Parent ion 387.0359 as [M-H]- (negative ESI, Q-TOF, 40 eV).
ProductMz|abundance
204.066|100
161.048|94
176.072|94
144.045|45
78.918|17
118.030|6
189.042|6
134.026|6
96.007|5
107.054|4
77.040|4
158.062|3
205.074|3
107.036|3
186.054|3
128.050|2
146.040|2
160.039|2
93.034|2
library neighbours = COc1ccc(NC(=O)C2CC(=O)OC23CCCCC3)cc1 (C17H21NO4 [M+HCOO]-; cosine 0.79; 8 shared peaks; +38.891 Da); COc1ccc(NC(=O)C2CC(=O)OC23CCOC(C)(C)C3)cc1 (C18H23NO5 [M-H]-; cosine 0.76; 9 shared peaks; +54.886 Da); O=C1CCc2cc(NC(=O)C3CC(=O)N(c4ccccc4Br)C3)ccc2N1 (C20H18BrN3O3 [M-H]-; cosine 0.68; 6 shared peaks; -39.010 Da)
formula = C18H17BrN2O3
fragments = 204.066 C11H10NO3-, 176.072 C10H10NO2-, 161.048 C9H7NO2-, 144.045 C9H6NO-, 78.918 Br-
diagnostic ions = 78.918 = bromide
smiles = COc1ccccc1NC(=O)C1CC(=O)N(c2ccccc2Br)C1
